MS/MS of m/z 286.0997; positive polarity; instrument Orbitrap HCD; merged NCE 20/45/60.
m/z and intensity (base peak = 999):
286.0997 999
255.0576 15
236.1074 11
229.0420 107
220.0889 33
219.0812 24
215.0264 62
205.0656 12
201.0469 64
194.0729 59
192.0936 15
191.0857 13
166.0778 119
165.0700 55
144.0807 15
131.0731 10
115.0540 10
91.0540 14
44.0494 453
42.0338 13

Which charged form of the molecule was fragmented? [M+H]+
Formula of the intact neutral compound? C17H16ClNO
What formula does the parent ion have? C17H17ClNO+
Key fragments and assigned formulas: 229.0420 C14H10ClO+, 215.0264 C13H8ClO+, 201.0469 C13H10Cl+, 194.0729 C11H13ClN+, 166.0778 C13H10+, 165.0700 C13H9+, 44.0494 C2H6N+
What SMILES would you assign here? CN1CC2c3ccccc3Oc3ccc(Cl)cc3C2C1
What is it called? Asenapine
